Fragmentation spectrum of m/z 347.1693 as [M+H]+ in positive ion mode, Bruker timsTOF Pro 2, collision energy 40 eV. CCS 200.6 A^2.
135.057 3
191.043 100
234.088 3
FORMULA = C15H21F3N4O2
FRAGMENTS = 191.043 C7H6F3N2O+
SMILES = FC(F)(F)Cn1cc(C(=O)N2CCOC3CCN(C)CC32)c(C)n1
NAME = 3-methyl-4-{6-methyl-octahydro-2H-pyrido[4,3-b][1,4]oxazine-4-carbonyl}-1-(2,2,2-trifluoroethyl)-1H-pyrazole
